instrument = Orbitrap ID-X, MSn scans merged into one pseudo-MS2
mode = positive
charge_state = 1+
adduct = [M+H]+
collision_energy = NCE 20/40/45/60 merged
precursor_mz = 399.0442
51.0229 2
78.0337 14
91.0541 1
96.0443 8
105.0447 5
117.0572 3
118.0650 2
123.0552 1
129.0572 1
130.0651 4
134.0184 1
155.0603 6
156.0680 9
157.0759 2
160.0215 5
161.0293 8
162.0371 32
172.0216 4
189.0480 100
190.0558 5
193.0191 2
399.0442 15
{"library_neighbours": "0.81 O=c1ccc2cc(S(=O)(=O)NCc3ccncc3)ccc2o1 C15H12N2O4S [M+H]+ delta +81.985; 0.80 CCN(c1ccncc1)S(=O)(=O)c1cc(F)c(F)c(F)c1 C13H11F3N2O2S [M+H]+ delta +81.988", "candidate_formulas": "C17H13F3N2O2S2 (-0.3 ppm), C22H16ClFS2 (+0.8 ppm), C13H15N6O3PS2 (-3.9 ppm); 126 CHNOPSFCl formulas within 5 ppm", "formula": "C17H13F3N2O2S2", "fragments": "190.0558 C10H10N2S+; 189.0480 C10H9N2S+; 172.0216 C10H6NS+; 162.0371 C9H8NS+; 161.0293 C9H7NS+; 160.0215 C9H6NS+; 105.0447 C6H5N2+; 78.0337 C5H4N+", "smiles": "O=S(=O)(NCc1ccnc(-c2ccsc2)c1)c1ccccc1C(F)(F)F"}
